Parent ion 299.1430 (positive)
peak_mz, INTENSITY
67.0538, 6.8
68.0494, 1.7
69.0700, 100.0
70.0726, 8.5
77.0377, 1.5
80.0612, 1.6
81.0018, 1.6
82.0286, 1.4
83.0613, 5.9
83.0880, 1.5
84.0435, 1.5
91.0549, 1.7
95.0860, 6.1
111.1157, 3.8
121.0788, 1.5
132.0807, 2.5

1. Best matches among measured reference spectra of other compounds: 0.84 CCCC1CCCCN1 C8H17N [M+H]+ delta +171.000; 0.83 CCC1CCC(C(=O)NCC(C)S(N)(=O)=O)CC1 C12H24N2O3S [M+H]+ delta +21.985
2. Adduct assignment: [M+H]+
3. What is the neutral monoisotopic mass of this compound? 298.1351
4. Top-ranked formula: C14H22N2O3S
5. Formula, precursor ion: C14H23N2O3S+
6. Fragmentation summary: 95.0860 C7H11+, 69.0700 C5H9+, 67.0538 C5H7+
7. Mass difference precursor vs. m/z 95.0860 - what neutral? C7H12N2O3S
8. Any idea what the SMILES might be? CC1CC(C)CC(c2nc(C3(S(C)(=O)=O)CC3)no2)C1
9. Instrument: Bruker timsTOF Pro 2
10. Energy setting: 60 eV
11. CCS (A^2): 170.8
